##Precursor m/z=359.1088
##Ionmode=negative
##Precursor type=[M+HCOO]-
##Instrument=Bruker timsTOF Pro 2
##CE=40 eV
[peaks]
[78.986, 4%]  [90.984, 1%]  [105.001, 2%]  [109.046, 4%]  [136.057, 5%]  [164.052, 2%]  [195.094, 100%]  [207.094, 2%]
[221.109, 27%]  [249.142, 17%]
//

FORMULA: C14H19FN2O3S
SMILES: Cc1ccc(CNC(=O)CN2CCS(=O)(=O)CC2)cc1F
